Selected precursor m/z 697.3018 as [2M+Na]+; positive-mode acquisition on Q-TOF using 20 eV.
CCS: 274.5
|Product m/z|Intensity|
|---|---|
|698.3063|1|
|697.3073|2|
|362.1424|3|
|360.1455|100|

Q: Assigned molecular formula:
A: C17H24ClN3O2
